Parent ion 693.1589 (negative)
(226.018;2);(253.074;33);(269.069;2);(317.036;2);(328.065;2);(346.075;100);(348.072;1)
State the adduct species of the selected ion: [2M-H]-
Write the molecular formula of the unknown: C17H17NO5S
Major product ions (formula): 346.075 C17H16NO5S-
Any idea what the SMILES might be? CCS(=O)(=O)c1ccc(O)c(NC(=O)c2ccc3c(c2)CCO3)c1
What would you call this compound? N-[5-(ethanesulfonyl)-2-hydroxyphenyl]-2,3-dihydro-1-benzofuran-5-carboxamide
Which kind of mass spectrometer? Bruker timsTOF Pro 2
Which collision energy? 60 eV
Collision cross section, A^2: 254.4
